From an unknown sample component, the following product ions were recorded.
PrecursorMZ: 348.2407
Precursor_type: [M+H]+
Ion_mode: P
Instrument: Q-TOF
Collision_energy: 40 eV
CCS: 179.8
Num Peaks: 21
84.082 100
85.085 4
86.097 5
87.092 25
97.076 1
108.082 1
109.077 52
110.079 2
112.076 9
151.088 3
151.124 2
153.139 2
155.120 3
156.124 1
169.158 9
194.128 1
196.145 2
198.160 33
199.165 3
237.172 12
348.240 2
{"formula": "C18H29N5O2", "name": "3-{4-[3-(3,5-dimethyl-1H-pyrazol-4-yl)propanoyl]piperazin-1-yl}azepan-2-one", "smiles": "C1CCC(N2CCN(C(=O)CCc3c(C)n[nH]c3C)CC2)C(=O)NC1"}
